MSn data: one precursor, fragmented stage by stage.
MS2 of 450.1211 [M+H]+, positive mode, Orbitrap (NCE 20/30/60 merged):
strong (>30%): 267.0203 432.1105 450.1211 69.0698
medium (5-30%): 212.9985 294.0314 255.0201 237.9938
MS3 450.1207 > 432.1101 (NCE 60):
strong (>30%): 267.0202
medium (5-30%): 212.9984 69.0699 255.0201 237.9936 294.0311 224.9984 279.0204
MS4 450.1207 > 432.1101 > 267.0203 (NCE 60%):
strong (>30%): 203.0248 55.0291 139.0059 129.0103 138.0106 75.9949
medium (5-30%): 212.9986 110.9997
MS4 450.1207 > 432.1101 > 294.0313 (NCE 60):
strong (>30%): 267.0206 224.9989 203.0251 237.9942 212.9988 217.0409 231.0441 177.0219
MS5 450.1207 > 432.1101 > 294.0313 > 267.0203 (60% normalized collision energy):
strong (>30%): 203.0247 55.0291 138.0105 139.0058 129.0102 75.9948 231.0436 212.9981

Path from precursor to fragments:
C19H22Cl2N7O2+ -(H2O)-> C19H20Cl2N7O+
Question: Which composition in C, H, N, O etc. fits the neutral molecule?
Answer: C19H21Cl2N7O2
Question: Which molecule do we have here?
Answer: JAK/HDAC-IN-1
Question: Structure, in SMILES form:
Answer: C(CCCC(=O)NO)Cn1cc(Nc2ncc(Cl)c(Nc3ccc(Cl)cc3)n2)cn1
